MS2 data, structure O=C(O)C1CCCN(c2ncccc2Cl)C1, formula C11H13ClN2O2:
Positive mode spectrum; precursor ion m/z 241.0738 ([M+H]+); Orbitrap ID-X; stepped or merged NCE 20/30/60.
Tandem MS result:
67.0541	15
130.0053	30
141.0214	36
155.0370	16
167.0371	34
195.0682	65
223.0633	75
241.0739	100
